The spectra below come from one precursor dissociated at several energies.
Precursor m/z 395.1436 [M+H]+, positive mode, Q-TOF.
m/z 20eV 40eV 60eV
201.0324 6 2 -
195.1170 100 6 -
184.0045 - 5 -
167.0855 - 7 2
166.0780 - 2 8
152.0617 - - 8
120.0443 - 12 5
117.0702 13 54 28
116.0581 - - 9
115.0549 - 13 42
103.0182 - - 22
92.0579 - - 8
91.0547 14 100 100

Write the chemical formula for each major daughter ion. 195.1170 C15H15+, 120.0443 C7H6NO+, 117.0702 C9H9+, 115.0549 C9H7+, 103.0182 C7H3O+. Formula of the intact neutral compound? C22H22N2O3S. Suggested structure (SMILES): CC(CNS(=O)(=O)c1ccc(C(N)=O)cc1)(c1ccccc1)c1ccccc1.
